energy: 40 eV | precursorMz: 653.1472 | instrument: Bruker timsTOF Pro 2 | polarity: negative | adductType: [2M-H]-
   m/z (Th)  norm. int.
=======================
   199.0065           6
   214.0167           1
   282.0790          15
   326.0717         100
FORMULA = C14H17NO6S
FRAGMENTS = 282.0790 C13H16NO4S-, 199.0065 C8H7O4S-
SMILES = O1CCOc2ccc(S(=O)(=O)N3CCC(C(=O)O)CC3)cc21
